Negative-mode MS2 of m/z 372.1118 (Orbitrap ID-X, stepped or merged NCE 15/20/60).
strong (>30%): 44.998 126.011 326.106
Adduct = [M+HCOO]-
Neutral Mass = 327.1138
Fragments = 326.106 C18H17ClN3O-
Formula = C18H18ClN3O
Smiles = Cc1cc2cc(CNC(=O)Nc3ccc(Cl)cc3)ccc2n1C
